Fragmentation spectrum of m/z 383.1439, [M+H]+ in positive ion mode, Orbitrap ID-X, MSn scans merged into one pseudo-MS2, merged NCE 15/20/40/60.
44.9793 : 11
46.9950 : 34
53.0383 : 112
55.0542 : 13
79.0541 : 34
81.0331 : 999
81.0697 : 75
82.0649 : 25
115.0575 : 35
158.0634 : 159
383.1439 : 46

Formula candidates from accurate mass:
C12H23ClN6O6 (-0.4 ppm), C13H26F4N2O2S2 (-1.5 ppm), C21H22N2O3S (+4.0 ppm); 62 CHNOPSFCl formulas within 5 ppm
Elemental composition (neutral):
C21H22N2O3S
Note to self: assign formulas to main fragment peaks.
158.0634 C7H12NOS+, 81.0331 C5H5O+, 53.0383 C4H5+
What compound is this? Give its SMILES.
O=C(c1cc(-c2ccccc2)on1)N1CCC(CSCc2ccco2)CC1
